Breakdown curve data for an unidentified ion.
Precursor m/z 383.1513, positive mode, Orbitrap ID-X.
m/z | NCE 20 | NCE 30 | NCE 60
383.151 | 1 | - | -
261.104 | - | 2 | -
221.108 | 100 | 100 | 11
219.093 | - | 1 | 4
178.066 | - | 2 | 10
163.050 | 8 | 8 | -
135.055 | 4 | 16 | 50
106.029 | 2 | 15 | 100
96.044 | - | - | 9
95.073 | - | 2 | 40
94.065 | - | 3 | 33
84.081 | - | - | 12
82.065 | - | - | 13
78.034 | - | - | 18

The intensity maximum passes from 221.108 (C12H14FN2O+) at low energy to 106.029 (C6H4NO+) at high energy.
adduct: [M+H]+
formula: C20H19FN4O3
smiles: O=C(NCC(=O)N1CCC(c2noc3cc(F)ccc23)CC1)c1cccnc1
